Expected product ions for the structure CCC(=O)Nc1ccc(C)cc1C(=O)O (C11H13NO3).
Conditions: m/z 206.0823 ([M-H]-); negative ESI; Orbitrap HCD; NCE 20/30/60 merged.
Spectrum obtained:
55.0185 19 C3H3O-
106.0658 100 C7H8N-
122.0607 6 C7H8NO-
150.0556 23 C8H8NO2-
162.0920 69 C10H12NO-
206.0816 39 C11H12NO3-
